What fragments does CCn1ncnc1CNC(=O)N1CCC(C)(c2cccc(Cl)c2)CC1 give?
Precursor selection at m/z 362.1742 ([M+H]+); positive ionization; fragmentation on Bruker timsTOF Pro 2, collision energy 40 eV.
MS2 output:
```
82.041 <16.8%>
98.097 <2.5%>
110.072 <98.3%>
125.046 <6.4%>
151.031 <14.6%>
153.077 <93.6%>
165.047 <2.9%>
194.074 <4.3%>
210.105 <100.0%>
236.084 <2.5%>
```
Ion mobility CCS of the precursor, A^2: 186.1
